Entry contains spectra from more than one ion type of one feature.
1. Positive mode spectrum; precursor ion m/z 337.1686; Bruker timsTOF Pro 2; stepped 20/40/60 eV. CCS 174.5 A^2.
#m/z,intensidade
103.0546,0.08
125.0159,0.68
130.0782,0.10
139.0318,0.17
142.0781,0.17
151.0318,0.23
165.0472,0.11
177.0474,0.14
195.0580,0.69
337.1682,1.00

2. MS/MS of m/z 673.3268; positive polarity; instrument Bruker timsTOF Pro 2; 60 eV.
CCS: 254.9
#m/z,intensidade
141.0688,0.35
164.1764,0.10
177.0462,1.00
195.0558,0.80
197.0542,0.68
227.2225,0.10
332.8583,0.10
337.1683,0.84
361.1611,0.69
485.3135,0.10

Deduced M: 336.1613 from 337.1686 as [M+H]+, 336.1598 from 673.3268 as [2M+H]+.
Elemental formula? C18H25ClN2O2. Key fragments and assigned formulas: from the [M+H]+ precursor, 195.0580 C11H12ClO+, 151.0318 C9H8Cl+, 142.0781 C11H10+, 139.0318 C8H8Cl+, 125.0159 C7H6Cl+. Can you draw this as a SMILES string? CNCC1CCN(C(=O)C2(c3ccccc3Cl)CCOCC2)C1. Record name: ({1-[4-(2-chlorophenyl)oxane-4-carbonyl]pyrrolidin-3-yl}methyl)(methyl)amine.
